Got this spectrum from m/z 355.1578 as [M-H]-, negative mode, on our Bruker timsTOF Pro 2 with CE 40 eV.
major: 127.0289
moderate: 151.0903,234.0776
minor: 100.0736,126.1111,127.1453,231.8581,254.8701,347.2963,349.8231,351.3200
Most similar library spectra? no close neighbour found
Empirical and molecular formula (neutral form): C19H21FN4O2
Annotate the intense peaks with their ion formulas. 127.0289 C8H3N2-
Groups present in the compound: amide, nitrile, benzene ring, pyrazole, aryl fluoride
Report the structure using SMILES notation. CCn1nc2c(c1C(=O)NCc1ccc(C#N)cc1F)CC(C)OC2C
